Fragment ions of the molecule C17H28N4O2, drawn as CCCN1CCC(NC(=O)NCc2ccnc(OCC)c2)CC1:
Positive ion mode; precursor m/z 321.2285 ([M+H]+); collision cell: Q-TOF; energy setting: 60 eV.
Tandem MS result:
67.0540 4; 70.0651 8; 72.0808 16; 77.0384 2; 80.0493 15; 82.0649 13; 84.0811 61; 90.0337 4; 91.0542 5; 92.0489 5; 96.0813 6; 98.0964 31; 108.0806 3; 109.0517 3; 111.1039 2; 124.1124 12; 126.1281 100; 133.0395 20; 151.0504 31; 169.1336 7
